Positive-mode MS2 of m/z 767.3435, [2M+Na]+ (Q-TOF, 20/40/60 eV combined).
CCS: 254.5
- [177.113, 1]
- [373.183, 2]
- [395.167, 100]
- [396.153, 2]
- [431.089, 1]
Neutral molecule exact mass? 372.1773
Which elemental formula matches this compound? C17H23F3N4O2
Which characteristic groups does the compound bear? amide, methoxy, pyrrolidine, pyrimidine, trifluoromethyl
Output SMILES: C1C2CC(NC(=O)CCOC)CCC2CN1c1nccc(C(F)(F)F)n1
